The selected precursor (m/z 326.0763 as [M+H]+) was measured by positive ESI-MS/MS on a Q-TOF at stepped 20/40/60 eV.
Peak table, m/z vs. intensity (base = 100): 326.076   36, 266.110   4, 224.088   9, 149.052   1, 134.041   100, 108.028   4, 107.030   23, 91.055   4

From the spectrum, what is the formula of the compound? C17H12FN3OS. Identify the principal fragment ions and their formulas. 134.041 C8H5FN+; 107.030 C7H4F+. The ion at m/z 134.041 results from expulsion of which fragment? C9H8N2OS. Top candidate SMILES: N#Cc1ccc(F)c(CSc2nnc(Cc3ccccc3)o2)c1.
